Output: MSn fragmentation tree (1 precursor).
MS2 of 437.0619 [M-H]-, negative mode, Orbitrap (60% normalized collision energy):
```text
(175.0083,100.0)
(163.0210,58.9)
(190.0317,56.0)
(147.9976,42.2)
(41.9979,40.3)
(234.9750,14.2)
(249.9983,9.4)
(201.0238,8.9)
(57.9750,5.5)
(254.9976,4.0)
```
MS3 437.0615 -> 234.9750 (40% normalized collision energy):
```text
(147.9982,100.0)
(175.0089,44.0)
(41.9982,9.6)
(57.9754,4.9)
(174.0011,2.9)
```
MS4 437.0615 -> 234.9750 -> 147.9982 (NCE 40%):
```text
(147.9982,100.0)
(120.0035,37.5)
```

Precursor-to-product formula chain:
C22H17N2O4S2- -(C12H12NO2)-> C10H5NO2S2-
FORMULA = C22H18N2O4S2
SMILES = COc1ccc(C2c3sc(=O)[nH]c3SC3C(=O)N(c4ccc(C)cc4)C(=O)C32)cc1
